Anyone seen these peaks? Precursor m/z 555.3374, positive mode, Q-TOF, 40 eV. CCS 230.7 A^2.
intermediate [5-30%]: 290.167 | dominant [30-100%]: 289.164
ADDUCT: [2M+Na]+
FORMULA: C13H22N4O2
FRAGMENTS: 289.164 C13H22N4NaO2+
RDBE: 5
